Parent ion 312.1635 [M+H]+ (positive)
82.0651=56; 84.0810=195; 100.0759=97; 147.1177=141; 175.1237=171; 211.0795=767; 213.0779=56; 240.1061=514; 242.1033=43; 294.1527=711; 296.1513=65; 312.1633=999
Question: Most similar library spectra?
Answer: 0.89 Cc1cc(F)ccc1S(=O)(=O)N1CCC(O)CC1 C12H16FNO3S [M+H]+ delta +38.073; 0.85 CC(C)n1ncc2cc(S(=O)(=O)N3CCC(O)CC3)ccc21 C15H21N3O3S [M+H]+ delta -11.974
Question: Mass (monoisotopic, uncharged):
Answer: 311.1555
Question: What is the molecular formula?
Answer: C16H25NO3S
Question: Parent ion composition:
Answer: C16H26NO3S+
Question: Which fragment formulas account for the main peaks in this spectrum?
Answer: 294.1527 C16H24NO2S+; 240.1061 C12H18NO2S+; 211.0795 C11H15O2S+; 147.1177 C11H15+; 100.0759 C5H10NO+; 84.0810 C5H10N+; 82.0651 C5H8N+
Question: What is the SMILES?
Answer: CC(C)CCc1ccc(S(=O)(=O)N2CCC(O)CC2)cc1
Question: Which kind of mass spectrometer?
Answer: Bruker timsTOF Pro 2
Question: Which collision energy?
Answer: 20 eV
Question: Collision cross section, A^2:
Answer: 178.5
